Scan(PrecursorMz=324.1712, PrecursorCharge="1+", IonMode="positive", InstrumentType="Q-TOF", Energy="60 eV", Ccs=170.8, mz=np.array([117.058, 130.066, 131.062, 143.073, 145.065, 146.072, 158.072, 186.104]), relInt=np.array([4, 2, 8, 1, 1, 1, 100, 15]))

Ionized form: [M+H]+
Parent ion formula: C19H22N3O2+
Assign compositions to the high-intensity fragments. 186.104 C11H12N3+, 158.072 C9H8N3+
Formula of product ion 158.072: C9H8N3+
So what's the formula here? C19H21N3O2
Unsaturation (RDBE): 11
Molecule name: 1-(2,4-dimethylphenoxy)-3-[5-(pyridin-3-yl)-1H-pyrazol-1-yl]propan-2-ol
Q: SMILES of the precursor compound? Cc1ccc(OCC(O)Cn2nccc2-c2cccnc2)c(C)c1
